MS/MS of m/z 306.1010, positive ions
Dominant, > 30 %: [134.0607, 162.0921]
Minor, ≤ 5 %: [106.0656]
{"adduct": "[M+H]+", "neutral_mass": "305.0931", "formula": "C15H16ClN3O2", "smiles": "O=C(NC1CCCOC1c1ccncc1)c1cc(Cl)c[nH]1", "instrument": "Bruker timsTOF Pro 2", "collision_energy": "40 eV", "ccs": "173.4"}
